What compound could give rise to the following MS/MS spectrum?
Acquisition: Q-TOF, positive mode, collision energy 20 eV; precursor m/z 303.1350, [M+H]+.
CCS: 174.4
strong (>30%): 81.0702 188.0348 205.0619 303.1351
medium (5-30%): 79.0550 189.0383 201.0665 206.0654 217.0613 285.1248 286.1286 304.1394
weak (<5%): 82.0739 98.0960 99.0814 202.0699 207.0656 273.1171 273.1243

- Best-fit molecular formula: C16H18N2O4
- Propose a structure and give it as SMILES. CN1C(=O)c2ccc(C(=O)NCCC3CCCO3)cc2C1=O
